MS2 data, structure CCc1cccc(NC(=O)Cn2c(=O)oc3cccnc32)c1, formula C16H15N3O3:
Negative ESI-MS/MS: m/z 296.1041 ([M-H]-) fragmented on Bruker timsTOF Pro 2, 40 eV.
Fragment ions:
strong (>30%): 121.041 [C6H5N2O-] 135.020 [C6H3N2O2-] 149.036 [C7H5N2O2-]
medium (5-30%): 94.030 107.025 [C5H3N2O-] 119.026 [C6H3N2O-] 253.099
Collision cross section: 174.7
